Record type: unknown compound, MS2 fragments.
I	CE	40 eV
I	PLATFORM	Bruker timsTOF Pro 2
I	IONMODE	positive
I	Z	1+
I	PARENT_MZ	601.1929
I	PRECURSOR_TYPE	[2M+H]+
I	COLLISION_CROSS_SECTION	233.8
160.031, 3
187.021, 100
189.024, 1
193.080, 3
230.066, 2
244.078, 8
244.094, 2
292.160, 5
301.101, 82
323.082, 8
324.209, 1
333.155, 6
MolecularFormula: C16H16N2O2S
Structure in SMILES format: c1(-c2cscc2C(=O)N2CCN(C)C(=O)C2)ccccc1
